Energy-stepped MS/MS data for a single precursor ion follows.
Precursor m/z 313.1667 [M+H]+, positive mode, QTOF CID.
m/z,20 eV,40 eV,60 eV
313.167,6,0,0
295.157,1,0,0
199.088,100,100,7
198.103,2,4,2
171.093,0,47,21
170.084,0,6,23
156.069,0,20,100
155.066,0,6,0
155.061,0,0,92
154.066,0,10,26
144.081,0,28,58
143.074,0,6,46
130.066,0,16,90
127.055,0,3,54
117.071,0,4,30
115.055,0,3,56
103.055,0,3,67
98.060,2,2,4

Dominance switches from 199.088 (C12H11N2O+) to 156.069 (C10H8N2+) across the collision energy range.
Fragments	199.088 C12H11N2O+; 171.093 C11H11N2+; 170.084 C11H10N2+; 156.069 C10H8N2+; 155.061 C10H7N2+; 154.066 C11H8N+; 144.081 C10H10N+; 143.074 C10H9N+
Formula	C17H20N4O2
Smiles	Cc1ccc(C(=O)NC2(C)CCNC2=O)cc1-c1cnn(C)c1
